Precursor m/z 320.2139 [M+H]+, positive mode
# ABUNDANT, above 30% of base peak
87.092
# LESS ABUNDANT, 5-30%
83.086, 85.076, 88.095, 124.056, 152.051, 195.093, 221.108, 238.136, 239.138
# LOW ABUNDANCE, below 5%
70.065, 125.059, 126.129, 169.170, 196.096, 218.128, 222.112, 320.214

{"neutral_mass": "319.2060", "candidate_formulas": "C15H27F2N3O2 (-1.6 ppm), C18H26FN3O (+2.0 ppm), C21H25N3 (+5.6 ppm), C13H26F5N3 (+6.1 ppm), C13H29N5O2S (+7.6 ppm); 13 CHNOPSFCl formulas within 10 ppm", "formula": "C18H26FN3O", "name": "1-(4-cyclohexylpiperazin-1-yl)-3-(5-fluoropyridin-3-yl)propan-1-one", "smiles": "c1ncc(CCC(=O)N2CCN(C3CCCCC3)CC2)cc1F", "instrument": "Bruker timsTOF Pro 2", "collision_energy": "40 eV", "ccs": "171.9"}
